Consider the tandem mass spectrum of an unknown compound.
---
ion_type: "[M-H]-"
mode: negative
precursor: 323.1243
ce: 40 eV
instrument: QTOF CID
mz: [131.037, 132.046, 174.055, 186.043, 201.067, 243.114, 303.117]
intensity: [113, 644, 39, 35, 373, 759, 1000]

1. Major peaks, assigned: 303.117 C16H19N2O2S-, 243.114 C14H15N2O2-, 201.067 C11H9N2O2-, 132.046 C8H6NO-, 131.037 C8H5NO-
2. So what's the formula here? C16H21FN2O2S
3. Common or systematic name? N-{2-fluoro-5-[2-(propan-2-yl)thiomorpholine-4-carbonyl]phenyl}acetamide
4. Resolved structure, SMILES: CC(=O)Nc1cc(C(=O)N2CCSC(C(C)C)C2)ccc1F
